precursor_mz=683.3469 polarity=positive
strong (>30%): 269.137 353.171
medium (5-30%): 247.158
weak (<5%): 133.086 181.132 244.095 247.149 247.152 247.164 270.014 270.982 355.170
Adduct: [2M+Na]+
Formula: C16H22N6O2
Fragments: 353.171 C16H22N6NaO2+, 269.137 C13H18N4NaO+, 247.158 C13H19N4O+
Rdbe: 9
Smiles: n1c(C)c(C)nc(C)c1C(=O)N1CCN(C)C(c2nc(C)no2)C1
Instrument: Bruker timsTOF Pro 2
Collision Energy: 40 eV
Ccs: 248.3
